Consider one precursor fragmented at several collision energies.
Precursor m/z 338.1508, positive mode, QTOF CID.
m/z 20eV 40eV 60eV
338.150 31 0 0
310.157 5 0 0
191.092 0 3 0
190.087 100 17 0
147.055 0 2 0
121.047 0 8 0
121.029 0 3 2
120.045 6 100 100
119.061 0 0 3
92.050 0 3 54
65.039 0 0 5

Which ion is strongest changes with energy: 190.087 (C11H12NO2+) at the low end, 120.045 (C7H6NO+) at the high end.
How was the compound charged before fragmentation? [M+H]+
Major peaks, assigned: 190.087 C11H12NO2+; 120.045 C7H6NO+; 92.050 C6H6N+
Neutral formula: C19H19N3O3
Name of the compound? N-[4-(3-oxo-1,2,3,4-tetrahydroquinoxaline-1-carbonyl)phenyl]butanamide
Tentative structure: CCCC(=O)Nc1ccc(C(=O)N2CC(=O)Nc3ccccc32)cc1
